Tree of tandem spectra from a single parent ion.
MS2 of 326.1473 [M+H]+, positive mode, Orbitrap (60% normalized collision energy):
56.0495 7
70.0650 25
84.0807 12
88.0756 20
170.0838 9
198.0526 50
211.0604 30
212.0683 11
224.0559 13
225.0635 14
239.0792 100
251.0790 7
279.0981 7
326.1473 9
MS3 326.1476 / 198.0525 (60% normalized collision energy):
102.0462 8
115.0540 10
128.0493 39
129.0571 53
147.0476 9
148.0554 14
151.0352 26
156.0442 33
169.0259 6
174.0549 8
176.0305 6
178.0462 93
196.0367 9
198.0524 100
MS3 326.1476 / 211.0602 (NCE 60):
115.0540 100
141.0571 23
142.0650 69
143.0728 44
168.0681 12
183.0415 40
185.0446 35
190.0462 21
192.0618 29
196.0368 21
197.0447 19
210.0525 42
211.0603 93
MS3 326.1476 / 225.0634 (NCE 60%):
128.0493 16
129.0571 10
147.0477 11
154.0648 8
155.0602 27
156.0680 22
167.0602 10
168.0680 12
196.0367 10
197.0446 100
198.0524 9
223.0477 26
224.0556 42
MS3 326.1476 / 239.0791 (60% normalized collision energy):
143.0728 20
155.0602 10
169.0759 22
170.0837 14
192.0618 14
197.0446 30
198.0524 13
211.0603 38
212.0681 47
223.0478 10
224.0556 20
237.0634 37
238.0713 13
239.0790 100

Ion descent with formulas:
C16H19F3N3O+, minus C6H12N2O gives C10H7F3N+
C16H19F3N3O+, minus C5H11NO gives C11H8F3N2+
C16H19F3N3O+, minus C4H9NO gives C12H10F3N2+
Formula: C16H18F3N3O
Smiles: OCCN1CCN(c2ccnc3cc(C(F)(F)F)ccc23)CC1
